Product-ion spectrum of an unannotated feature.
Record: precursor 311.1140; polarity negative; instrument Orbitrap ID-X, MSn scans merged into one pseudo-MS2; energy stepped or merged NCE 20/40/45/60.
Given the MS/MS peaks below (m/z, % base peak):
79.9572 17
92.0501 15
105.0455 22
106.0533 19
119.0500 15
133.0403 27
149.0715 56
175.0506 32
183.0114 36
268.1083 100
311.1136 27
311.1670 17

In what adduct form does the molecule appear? [M-H]-
neutral_monoisotopic_mass: 312.1222
PRECURSOR_FORMULA: C16H15N4O3-
Formula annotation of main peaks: 268.1083 C15H14N3O2-, 175.0506 C9H7N2O2-, 149.0715 C8H9N2O-, 133.0403 C7H5N2O-, 119.0500 C8H7O-, 106.0533 C6H6N2-, 105.0455 C6H5N2-, 92.0501 C6H6N-
State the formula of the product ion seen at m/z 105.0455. C6H5N2-
Neutral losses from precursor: CHNO (isocyanic acid) to 268.1083
Best-fit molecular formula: C16H16N4O3
Degrees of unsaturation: 11
Q: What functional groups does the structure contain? amide; urea; benzene ring
SMILES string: C(N)(=O)Nc1ccc(C(=O)Nc2ccc(NC(C)=O)cc2)cc1
